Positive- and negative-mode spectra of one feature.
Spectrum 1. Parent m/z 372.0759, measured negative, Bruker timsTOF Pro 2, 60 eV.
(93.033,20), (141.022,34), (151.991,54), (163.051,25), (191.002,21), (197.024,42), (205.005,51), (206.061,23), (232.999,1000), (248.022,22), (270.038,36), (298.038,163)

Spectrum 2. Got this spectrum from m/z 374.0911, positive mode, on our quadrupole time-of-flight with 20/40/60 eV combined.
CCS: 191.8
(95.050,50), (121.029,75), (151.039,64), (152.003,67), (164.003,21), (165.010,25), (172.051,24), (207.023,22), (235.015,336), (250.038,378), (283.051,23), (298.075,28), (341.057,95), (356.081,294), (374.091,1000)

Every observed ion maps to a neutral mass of 373.0832 from 372.0759 as [M-H]-; 373.0838 from 374.0911 as [M+H]+.
Q: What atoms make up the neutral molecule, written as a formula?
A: C18H16ClN3O4
Q: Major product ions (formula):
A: from the [M-H]- precursor, 298.038 C15H9ClN3O2-
Q: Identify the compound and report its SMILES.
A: COc1ccc(Cl)cc1-c1cc(NC(=O)c2occ3c2CCOC3)[nH]n1
